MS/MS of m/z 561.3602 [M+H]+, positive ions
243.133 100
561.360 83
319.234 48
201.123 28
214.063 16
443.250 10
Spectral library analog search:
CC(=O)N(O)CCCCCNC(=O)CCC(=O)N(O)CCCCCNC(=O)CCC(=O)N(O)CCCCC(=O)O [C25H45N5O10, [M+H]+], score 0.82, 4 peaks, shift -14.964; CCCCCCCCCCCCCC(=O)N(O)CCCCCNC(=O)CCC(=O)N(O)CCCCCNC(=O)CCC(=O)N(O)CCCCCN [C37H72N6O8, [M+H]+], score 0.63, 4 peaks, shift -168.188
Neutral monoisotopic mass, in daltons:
560.3534
Formulas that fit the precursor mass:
C36H49ClN2O (-0.7 ppm), C25H48N6O8 (-0.8 ppm), C27H55Cl2FN2O4 (+1.1 ppm), C24H51F2N4O6P (+2.7 ppm), C21H47F3N10O2S (-4.8 ppm); 90 CHNOPSFCl formulas within 5 ppm
Which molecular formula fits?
C25H48N6O8
Key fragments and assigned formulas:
319.234 C14H31N4O4+; 243.133 C11H19N2O4+; 201.123 C9H17N2O3+
Chemotaxonomic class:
Organic acids and derivatives > Carboxylic acids and derivatives > Carboxylic acid derivatives
Can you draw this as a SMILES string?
C(CCN)CCN(O)C(=O)CCC(=O)NCCCCCN(O)C(=O)CCC(=O)NCCCCCN(O)C(C)=O
Exam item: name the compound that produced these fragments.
deferoxamine
Family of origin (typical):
Streptomycetaceae
Instrument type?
Orbitrap ID-X
Collision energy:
20% (normalized)
